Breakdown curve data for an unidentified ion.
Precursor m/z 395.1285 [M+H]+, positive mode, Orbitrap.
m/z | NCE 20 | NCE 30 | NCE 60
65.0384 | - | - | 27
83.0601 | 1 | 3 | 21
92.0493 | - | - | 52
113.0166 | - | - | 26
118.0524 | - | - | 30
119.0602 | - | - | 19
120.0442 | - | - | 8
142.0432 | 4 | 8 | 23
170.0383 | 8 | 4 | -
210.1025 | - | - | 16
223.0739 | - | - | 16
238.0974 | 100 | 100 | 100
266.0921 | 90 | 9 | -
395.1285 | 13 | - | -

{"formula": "C19H18N6O2S", "smiles": "c12ccccc1nn(-c1cc(C)ccc1OCC(=O)Nc1nnc(CC)s1)n2"}
